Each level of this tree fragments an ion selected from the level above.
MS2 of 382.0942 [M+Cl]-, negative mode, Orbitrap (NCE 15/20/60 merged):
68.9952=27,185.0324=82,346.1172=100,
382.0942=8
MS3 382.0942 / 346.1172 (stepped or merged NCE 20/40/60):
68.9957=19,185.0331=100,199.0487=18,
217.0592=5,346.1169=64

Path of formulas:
C18H16ClF3N3O-, minus ClH gives C18H15F3N3O-
Which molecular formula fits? C18H16F3N3O. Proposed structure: Cc1cc(C)cc(NC(=O)Cn2c(C(F)(F)F)nc3ccccc32)c1.
